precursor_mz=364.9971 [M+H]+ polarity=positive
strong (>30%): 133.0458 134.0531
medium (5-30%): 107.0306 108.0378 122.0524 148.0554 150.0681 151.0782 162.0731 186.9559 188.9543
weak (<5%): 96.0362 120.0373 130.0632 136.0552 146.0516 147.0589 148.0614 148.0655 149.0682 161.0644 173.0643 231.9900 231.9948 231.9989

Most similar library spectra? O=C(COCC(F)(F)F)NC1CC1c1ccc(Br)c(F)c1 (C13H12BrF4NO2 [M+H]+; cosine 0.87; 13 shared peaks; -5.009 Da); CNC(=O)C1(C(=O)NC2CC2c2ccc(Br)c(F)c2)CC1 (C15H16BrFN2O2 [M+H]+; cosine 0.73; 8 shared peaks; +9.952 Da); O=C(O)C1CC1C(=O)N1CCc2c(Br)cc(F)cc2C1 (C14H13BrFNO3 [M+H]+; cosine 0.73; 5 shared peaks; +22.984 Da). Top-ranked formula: C12H14BrFN2O3S. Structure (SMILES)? C(=O)(CS(=O)(=O)NC)NC1CC1c1ccc(Br)c(F)c1. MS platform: Bruker timsTOF Pro 2. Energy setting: 60 eV. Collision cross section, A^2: 172.2.
